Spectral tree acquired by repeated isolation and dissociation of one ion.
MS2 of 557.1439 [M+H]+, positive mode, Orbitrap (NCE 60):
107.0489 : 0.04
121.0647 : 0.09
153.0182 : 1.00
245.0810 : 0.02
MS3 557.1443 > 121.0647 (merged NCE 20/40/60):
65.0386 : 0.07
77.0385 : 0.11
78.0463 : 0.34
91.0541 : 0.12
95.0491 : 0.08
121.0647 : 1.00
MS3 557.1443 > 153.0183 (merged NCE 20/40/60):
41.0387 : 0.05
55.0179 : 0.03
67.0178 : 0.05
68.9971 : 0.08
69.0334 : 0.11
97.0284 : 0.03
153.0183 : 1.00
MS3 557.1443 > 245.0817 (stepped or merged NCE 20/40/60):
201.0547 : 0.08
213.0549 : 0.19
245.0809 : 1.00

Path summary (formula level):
C31H25O10+ -(C23H16O9)-> C8H9O+
C31H25O10+ -(C24H20O6)-> C7H5O4+
C31H25O10+ -(C17H12O6)-> C14H13O4+
Which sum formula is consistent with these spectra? C31H24O10
Assign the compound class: Phenylpropanoids and polyketides > Flavonoids > Biflavonoids and polyflavonoids
Putative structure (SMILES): COc1ccc(C2Oc3cc(O)cc(O)c3C(=O)C2C2C(=O)c3c(O)cc(O)cc3OC2c2ccc(O)cc2)cc1
Common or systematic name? Sikokianin C
